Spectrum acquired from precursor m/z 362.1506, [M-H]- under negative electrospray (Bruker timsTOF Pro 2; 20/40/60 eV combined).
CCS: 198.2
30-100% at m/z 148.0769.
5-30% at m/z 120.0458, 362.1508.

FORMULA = C21H21N3O3
RDBE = 13
NAME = 1-(8-hydroxy-1,2,3,4-tetrahydroquinolin-1-yl)-4-(5-phenyl-1,3,4-oxadiazol-2-yl)butan-1-one
SMILES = O=C(CCCc1nnc(-c2ccccc2)o1)N1CCCc2cccc(O)c21
